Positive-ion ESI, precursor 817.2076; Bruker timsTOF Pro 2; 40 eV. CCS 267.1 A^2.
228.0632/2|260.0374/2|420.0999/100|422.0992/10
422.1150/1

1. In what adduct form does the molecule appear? [2M+Na]+
2. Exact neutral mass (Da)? 397.1096
3. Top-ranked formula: C20H19N3O4S
4. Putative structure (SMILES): CC(Sc1nc2ccccc2c(=O)n1C)C(=O)Nc1ccc2c(c1)OCCO2
